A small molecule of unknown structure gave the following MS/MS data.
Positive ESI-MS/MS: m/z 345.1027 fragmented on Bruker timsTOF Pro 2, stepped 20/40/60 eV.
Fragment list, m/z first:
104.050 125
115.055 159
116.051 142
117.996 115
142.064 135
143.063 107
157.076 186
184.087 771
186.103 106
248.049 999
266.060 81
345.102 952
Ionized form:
[M+H]+
Determine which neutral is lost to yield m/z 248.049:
C5H7NO
Formula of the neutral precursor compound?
C16H16N4O3S
What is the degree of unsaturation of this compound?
11
List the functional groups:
aniline nitrogen, sulfonamide, benzene ring, pyrimidine
Write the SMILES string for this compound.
Cc1cnc(NS(=O)(=O)c2c(C)noc2C)nc1-c1ccccc1
Known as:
3,5-dimethyl-N-(5-methyl-4-phenylpyrimidin-2-yl)-1,2-oxazole-4-sulfonamide
